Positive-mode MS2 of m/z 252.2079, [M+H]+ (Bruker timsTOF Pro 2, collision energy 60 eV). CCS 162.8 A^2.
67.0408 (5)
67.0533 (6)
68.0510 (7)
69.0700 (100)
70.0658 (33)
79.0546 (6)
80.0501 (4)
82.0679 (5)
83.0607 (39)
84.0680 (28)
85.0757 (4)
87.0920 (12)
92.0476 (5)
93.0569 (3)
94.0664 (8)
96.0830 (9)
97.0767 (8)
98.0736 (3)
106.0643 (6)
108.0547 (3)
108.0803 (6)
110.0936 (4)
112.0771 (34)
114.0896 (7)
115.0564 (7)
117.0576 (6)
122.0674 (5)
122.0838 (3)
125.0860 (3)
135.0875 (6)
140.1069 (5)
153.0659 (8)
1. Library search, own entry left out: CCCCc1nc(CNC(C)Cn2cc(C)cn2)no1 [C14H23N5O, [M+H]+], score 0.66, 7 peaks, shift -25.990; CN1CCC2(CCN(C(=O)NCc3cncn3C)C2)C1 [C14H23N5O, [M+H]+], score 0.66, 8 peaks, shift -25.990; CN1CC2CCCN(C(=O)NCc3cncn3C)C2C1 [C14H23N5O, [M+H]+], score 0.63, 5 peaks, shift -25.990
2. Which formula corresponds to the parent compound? C14H25N3O
3. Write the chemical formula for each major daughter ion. 112.0771 C6H10NO+; 84.0680 C4H8N2+; 83.0607 C4H7N2+; 70.0658 C4H8N+; 69.0700 C5H9+
4. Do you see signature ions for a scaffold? 70.0658 = pyrrolinium (proline/pyrrolidine immonium)
5. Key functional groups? amide, secondary amine, tertiary amine, piperazine, pyrrolidine
6. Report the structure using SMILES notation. CC1(C(=O)N2CCN(C3CCNC3)CC2)CCC1
